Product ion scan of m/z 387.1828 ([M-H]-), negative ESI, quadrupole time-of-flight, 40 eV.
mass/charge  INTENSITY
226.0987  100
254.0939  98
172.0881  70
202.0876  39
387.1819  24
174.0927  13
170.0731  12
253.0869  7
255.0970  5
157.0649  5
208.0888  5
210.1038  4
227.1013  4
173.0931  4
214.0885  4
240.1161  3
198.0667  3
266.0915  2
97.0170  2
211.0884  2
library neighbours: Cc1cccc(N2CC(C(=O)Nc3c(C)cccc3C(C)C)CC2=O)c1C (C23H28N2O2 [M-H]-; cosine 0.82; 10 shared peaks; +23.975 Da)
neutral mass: 388.1899
formula: C23H24N4O2
precursor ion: C23H23N4O2-
fragments: 254.0939 C14H12N3O2-, 226.0987 C13H12N3O-, 202.0876 C12H12NO2-, 174.0927 C11H12NO-, 172.0881 C10H10N3-
smiles: CC(c1ccccc1)N1CC(C(=O)Nc2cccc(-c3nccn3C)c2)CC1=O
